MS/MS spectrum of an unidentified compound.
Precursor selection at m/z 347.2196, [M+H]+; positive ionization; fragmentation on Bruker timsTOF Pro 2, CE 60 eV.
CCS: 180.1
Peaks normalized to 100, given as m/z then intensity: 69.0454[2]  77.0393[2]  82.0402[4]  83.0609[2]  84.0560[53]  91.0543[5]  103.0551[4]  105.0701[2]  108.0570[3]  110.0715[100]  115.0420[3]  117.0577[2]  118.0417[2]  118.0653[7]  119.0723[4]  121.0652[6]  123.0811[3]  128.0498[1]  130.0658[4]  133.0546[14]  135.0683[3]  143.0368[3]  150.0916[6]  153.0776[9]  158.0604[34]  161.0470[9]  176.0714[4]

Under [M+H]+, neutral M equals 347.2196 - 1.0073 = 346.2123 Da.
The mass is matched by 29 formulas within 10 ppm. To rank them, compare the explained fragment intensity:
C17H26N6O2 +1.7 ppm, 94%
C12H27ClN10 +4.2 ppm, 86%
C14H27FN6O3 -1.6 ppm, 81%
C22H26N4 -9.9 ppm, 81%
The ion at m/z 123.0811 discriminates the candidates: C17H26N6O2 gives C8H11O+, while C12H27ClN10 offers no subformula.
Looks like C17H26N6O2 is the answer: fragments fit, +1.7 ppm, RDBE 8.
Product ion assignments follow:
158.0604 C10H8NO+, loss of C7H19N5O
153.0776 C6H9N4O+, loss of C11H18N2O
118.0653 C8H8N+, loss of C9H19N5O2
110.0715 C5H8N3+, loss of C12H19N3O2
84.0560 C3H6N3+, loss of C14H21N3O2
We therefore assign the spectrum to COc1cccc(C(CNC(=O)NC(C)c2nncn2C)N(C)C)c1, a compound of formula C17H26N6O2.
Heads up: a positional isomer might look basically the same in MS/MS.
